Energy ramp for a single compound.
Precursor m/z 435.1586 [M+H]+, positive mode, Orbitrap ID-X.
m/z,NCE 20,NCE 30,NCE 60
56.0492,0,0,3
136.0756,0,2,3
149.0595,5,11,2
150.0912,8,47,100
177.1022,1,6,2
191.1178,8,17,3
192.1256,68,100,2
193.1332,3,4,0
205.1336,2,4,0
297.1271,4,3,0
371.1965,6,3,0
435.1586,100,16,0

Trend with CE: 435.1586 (C21H27N2O6S+) dominant early, 150.0912 (C9H12NO+) dominant late.
What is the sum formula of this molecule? C21H26N2O6S
What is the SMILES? COc1cccc(N2CCN(S(=O)(=O)CCCOc3ccc4c(c3)OCO4)CC2)c1
